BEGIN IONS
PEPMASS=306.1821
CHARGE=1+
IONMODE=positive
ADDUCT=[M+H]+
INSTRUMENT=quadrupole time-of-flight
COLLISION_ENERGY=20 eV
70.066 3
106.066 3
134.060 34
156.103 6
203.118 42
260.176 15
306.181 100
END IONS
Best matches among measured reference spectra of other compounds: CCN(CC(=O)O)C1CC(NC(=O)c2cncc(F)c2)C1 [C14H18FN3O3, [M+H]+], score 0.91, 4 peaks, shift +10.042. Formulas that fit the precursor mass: C16H23N3O3 (+2.9 ppm), C11H24ClN7O (+5.7 ppm), C13H24F5NO (-9.8 ppm); 16 CHNOPSFCl formulas within 10 ppm. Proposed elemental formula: C16H23N3O3. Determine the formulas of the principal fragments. 260.176 C15H22N3O+, 203.118 C12H15N2O+, 156.103 C8H14NO2+, 134.060 C8H8NO+, 70.066 C4H8N+. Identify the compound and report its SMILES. CCN(CC(=O)O)C1CC(NC(=O)CCc2ccncc2)C1. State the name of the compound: 2-[ethyl({3-[3-(pyridin-4-yl)propanamido]cyclobutyl})amino]acetic acid.
